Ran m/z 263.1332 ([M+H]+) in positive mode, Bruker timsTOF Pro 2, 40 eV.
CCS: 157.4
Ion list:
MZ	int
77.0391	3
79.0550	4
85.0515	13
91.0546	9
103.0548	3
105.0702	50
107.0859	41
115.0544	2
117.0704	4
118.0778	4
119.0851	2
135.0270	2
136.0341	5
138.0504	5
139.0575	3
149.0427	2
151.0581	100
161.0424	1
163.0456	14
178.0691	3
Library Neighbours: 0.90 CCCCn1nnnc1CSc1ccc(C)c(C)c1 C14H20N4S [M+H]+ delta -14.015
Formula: C13H18N4S
Fragments: 151.0581 C9H11S+; 139.0575 C8H11S+; 138.0504 C8H10S+; 136.0341 C8H8S+; 107.0859 C8H11+; 105.0702 C8H9+; 91.0546 C7H7+; 85.0515 C2H5N4+
Rdbe: 7
Smiles: CCCn1nnnc1CSc1cc(C)ccc1C
